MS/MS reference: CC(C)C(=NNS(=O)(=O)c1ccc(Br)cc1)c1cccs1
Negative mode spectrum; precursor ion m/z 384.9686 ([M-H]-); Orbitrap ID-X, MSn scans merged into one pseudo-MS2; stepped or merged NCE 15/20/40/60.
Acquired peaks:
BIG PEAKS (> 30 %):
78.9187 218.9117
MID-SIZE PEAKS (5–30 %):
96.9295 154.9503
SMALL PEAKS (≤ 5 %):
170.9450
